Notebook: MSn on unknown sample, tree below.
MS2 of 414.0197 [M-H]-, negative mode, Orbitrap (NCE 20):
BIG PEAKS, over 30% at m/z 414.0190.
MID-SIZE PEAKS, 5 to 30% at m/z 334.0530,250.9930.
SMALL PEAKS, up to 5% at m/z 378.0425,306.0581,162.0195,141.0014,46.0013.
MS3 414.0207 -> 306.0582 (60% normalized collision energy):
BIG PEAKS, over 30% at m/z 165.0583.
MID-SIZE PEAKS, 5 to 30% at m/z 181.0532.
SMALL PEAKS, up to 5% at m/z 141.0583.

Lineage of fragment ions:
C20H13ClNO5S- -(C2HClO3)-> C18H12NO2S-
What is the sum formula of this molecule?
C20H14ClNO5S
To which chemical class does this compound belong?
Anilides
Predicted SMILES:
O=C(Nc1ccccc1C(=O)O)c1cc(S(=O)(=O)c2ccccc2)ccc1Cl
